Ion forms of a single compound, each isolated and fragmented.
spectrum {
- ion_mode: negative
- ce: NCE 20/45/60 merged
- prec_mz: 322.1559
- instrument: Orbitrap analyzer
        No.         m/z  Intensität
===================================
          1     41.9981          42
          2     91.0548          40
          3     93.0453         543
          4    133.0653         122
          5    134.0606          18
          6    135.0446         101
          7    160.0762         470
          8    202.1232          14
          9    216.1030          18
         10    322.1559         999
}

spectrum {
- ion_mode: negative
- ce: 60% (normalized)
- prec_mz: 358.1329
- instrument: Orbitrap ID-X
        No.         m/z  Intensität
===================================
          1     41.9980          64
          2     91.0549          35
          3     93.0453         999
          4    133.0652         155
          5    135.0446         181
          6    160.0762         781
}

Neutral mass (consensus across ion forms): 323.1632 from 322.1559 as [M-H]-; 323.1635 from 358.1329 as [M+Cl]-
formula	C19H21N3O2
fragments	from the [M+Cl]- precursor, 160.0762 C10H10NO-, 133.0652 C9H9O-, 93.0453 C5H5N2-, 91.0549 C7H7-, 41.9980 CNO-
smiles	Cc1ccc(C(=O)N2CCCC(C(=O)Nc3ccncc3)C2)cc1
